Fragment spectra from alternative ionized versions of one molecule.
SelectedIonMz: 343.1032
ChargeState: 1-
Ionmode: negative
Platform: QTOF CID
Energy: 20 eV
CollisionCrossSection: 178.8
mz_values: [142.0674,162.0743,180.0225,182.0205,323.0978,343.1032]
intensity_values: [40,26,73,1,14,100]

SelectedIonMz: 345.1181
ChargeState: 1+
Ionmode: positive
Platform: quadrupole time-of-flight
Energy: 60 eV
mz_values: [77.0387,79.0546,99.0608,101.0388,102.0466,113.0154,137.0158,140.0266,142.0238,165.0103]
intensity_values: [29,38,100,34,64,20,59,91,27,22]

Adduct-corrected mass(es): 344.1105 from 343.1032 as [M-H]-, 344.1108 from 345.1181 as [M+H]+.
Question: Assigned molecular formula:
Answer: C16H19ClF2N2O2
Question: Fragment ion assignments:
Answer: from the [M+H]+ precursor, 140.0266 C7H7ClN+; 102.0466 C8H6+; 101.0388 C8H5+; 99.0608 C6H8F+; 79.0546 C6H7+
Question: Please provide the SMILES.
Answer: NC(=O)CC(NC(=O)C1CCC(F)(F)CC1)c1cccc(Cl)c1
Question: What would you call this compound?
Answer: (3R)-3-(3-chlorophenyl)-3-[(4,4-difluorocyclohexyl)formamido]propanamide
